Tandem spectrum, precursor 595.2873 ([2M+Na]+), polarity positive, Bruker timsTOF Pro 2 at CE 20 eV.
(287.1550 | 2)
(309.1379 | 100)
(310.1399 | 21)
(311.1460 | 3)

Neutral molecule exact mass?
286.1481
Elemental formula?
C17H19FN2O
Assign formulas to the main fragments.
309.1379 C17H19FN2NaO+
